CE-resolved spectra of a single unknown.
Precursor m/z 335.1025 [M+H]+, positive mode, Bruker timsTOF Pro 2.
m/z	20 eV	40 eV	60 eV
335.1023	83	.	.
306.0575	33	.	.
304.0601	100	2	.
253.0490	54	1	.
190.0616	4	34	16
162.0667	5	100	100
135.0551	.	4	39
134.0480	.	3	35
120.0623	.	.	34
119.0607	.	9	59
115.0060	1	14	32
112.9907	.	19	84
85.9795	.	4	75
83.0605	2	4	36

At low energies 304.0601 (C13H11ClN5O2+) dominates the spectrum; 162.0667 (C8H8N3O+) does so at high energies.
Formula: C14H15ClN6O2
Smiles: CN1C(=O)CC(NC(=O)c2ncncc2Cl)C1c1ccnn1C
